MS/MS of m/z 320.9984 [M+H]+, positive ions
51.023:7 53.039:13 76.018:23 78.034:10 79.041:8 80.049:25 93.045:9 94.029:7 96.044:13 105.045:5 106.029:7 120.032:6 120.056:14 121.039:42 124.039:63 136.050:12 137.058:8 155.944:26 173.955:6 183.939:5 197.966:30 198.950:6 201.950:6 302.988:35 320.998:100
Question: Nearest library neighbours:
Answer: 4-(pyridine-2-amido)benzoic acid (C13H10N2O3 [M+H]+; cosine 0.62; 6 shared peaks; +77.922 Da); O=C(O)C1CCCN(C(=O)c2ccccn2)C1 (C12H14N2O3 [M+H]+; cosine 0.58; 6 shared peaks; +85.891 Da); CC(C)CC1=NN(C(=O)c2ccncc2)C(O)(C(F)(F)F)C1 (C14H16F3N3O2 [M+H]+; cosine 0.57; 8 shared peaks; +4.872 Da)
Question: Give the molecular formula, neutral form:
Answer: C12H9BrN4O2
Question: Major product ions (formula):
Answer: 302.988 C12H8BrN4O+, 197.966 C6H5BrN3+, 155.944 C5H3BrN+, 136.050 C6H6N3O+, 121.039 C6H5N2O+, 120.056 C6H6N3+, 80.049 C5H6N+, 76.018 C5H2N+
Question: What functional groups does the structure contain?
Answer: amide, pyridine, aryl bromide
Question: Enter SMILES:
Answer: O=C(NNC(=O)c1cncc(Br)c1)c1cccnc1
Question: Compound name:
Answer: 5-bromo-N'-(3-pyridinylcarbonyl)nicotinohydrazide
Question: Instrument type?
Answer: Orbitrap ID-X, MSn scans merged into one pseudo-MS2
Question: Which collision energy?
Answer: NCE 20/30/40/60 merged
